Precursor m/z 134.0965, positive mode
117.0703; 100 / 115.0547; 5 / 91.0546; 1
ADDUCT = [M+H]+
CANDIDATE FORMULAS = C9H11N (+0.6 ppm)
FORMULA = C9H11N
FRAGMENTS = 117.0703 C9H9+
NAME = tranylcypromine
SMILES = NC1CC1c1ccccc1
INSTRUMENT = Orbitrap ID-X
COLLISION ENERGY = 15% (normalized)
